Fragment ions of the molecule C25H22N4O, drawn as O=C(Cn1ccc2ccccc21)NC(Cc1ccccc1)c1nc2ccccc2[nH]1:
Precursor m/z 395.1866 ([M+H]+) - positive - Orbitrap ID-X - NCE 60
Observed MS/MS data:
strong (>30%): 130.0651 [C9H8N+] 221.1074 [C15H13N2+]
medium (5-30%): 92.0494 103.0542 [C8H7+] 206.0839 219.0919 [C15H11N2+]
weak (<5%): 119.0604 [C7H7N2+] 146.0713 [C8H8N3+] 220.0996 [C15H12N2+]
